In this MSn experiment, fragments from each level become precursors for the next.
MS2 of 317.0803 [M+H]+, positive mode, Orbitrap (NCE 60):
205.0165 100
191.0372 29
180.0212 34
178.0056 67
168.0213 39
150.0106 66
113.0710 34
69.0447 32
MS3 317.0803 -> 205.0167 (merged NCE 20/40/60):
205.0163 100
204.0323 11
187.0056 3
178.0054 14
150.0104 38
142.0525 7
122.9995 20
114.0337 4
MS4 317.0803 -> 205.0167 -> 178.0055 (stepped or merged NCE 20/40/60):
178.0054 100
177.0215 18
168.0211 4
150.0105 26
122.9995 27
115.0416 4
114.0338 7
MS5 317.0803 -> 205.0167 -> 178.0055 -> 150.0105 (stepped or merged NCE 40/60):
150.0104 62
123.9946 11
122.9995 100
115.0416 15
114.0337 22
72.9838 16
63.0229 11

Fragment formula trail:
C15H14ClN4O2+ -(C5H8N2O)-> C10H6ClN2O+ -(CHN)-> C9H5ClNO+ -(CO)-> C8H5ClN+
- Formula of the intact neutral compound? C15H13ClN4O2
- Report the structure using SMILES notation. Clc1ccc2c(c1)C=Nc1c(ncnc1N1CCOCC1)O2
